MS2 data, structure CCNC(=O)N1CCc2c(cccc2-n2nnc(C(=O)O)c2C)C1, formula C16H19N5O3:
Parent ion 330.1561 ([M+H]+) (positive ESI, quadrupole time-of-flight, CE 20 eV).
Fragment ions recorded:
**w [up to 5%]** 173.107; 241.109; 286.166
**m [5 to 30%]** 144.081; 170.097; 185.108; 187.124; 230.128; 239.082
**s [over 30%]** 158.097; 184.076; 213.103; 244.145; 312.145; 330.156
